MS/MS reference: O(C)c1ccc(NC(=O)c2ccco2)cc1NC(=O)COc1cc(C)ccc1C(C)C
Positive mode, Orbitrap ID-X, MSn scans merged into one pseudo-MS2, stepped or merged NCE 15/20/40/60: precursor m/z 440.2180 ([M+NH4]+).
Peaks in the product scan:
above 30% of base peak: 177.0659, 245.0922, 423.1916. 5-30%: 91.0541, 95.0127, 105.0698, 106.0525, 121.0647, 134.0474, 135.0803, 162.0424, 163.1117, 217.0974, 230.0691, 233.0922, 381.1445.
